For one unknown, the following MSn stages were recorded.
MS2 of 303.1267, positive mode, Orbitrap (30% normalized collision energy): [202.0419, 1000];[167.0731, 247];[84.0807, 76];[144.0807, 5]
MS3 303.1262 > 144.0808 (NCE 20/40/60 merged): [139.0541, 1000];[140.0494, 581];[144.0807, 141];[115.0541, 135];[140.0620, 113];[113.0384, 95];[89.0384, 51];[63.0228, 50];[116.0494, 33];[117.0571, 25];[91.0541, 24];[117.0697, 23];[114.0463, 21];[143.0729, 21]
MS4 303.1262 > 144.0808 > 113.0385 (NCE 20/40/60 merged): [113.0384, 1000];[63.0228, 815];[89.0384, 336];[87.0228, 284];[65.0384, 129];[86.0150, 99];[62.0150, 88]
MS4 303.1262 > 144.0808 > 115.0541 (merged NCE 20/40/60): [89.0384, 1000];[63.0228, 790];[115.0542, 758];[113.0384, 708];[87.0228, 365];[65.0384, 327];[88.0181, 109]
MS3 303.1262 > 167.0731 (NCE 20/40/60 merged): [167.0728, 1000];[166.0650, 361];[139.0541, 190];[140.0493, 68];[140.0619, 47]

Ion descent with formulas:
C17H20ClN2O+ -(C7H10ClNO)-> C10H10N+ -(CH5N)-> C9H5+
C17H20ClN2O+ -(C7H10ClNO)-> C10H10N+ -(CH3N)-> C9H7+
C17H20ClN2O+ -(C5H11ClNO)-> C12H9N+
What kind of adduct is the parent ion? [M+H]+. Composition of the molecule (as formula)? C17H19ClN2O. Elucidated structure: Clc1ccc(C(OC2CCNCC2)c2ccccn2)cc1.
